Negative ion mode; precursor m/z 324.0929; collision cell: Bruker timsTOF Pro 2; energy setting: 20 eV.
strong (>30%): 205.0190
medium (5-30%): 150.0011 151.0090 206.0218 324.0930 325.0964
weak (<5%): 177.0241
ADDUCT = [M-H]-
NEUTRAL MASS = 325.0997
PRECURSOR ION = C16H14N5OS-
FORMULA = C16H15N5OS
GROUPS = amide; thioether; benzene ring; imidazole; pyrimidine
SMILES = CC(Sc1ncnc2[nH]cnc12)C(=O)N1CCc2ccccc21
